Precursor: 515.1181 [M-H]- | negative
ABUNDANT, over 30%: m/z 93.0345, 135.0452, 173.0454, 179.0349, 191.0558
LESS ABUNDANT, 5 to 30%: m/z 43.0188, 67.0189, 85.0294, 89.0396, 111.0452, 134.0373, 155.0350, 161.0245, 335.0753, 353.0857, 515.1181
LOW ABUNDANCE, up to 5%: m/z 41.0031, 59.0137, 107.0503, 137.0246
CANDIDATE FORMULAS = C20H32ClF2N2O3PS2 (+1.0 ppm), C22H19ClF6N6 (-2.0 ppm), C25H24O12 (-2.7 ppm), C17H25FN2O15 (+2.9 ppm), C23H22F5N2O4P (+3.2 ppm); 285 CHNOPSFCl formulas within 5 ppm
FORMULA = C25H24O12
PRECURSOR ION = C25H23O12-
CLASS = Organic oxygen compounds > Organooxygen compounds > Alcohols and polyols
GROUPS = carboxylic acid; ester; phenol; alcohol; benzene ring
SMILES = O=C(C=Cc1ccc(O)c(O)c1)OC1CC(O)(C(=O)O)CC(O)C1OC(=O)C=Cc1ccc(O)c(O)c1
REPORTED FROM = Ipomoea batatas, Cynara cardunculus and others
INSTRUMENT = Orbitrap ID-X, MSn scans merged into one pseudo-MS2
COLLISION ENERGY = NCE 20/30/40/60 merged
